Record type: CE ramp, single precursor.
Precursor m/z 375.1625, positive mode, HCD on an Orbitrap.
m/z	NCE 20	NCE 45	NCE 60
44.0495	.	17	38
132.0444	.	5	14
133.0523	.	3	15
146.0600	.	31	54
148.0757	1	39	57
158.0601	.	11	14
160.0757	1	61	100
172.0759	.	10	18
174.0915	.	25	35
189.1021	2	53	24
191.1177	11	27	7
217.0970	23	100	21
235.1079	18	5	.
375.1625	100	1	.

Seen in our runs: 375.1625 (C19H21F2N4O2+) tops the low-energy scan, 160.0757 (C10H10NO+) tops the high-energy scan.
adduct	[M+H]+
fragments	217.0970 C12H13N2O2+, 191.1177 C11H15N2O+, 189.1021 C11H13N2O+, 174.0915 C11H12NO+, 172.0759 C11H10NO+, 160.0757 C10H10NO+, 158.0601 C10H8NO+, 148.0757 C9H10NO+
formula	C19H20F2N4O2
smiles	CC(NC(=O)N1CC2CC(C1)c1cccc(=O)n1C2)c1c(F)cncc1F
